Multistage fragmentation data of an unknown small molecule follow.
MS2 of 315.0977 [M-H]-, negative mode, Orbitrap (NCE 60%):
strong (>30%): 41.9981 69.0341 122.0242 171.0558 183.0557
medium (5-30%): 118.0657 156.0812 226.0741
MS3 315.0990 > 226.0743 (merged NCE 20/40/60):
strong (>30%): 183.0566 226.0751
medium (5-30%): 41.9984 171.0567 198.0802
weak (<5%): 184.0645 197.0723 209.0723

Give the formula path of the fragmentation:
C16H15N2O5- -(C3H5O3)-> C13H10N2O2-
- Suggest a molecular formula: C16H16N2O5
- Proposed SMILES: C1Cc2onc(C(=O)NC(C)(C(=O)O)c3ccccc3)c2CO1
